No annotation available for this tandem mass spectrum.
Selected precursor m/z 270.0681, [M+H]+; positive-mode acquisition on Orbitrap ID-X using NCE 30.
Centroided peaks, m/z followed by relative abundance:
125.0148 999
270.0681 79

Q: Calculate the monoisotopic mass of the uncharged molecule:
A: 269.0607
Q: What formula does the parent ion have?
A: C16H13ClNO+
Q: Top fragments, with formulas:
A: 125.0148 C7H6Cl+
Q: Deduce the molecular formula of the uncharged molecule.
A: C16H12ClNO
Q: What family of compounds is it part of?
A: Indoles and derivatives / N-alkylindoles
Q: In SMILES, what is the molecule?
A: O=Cc1cn(Cc2ccc(Cl)cc2)c2ccccc12
Q: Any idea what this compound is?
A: Oncrasin-1
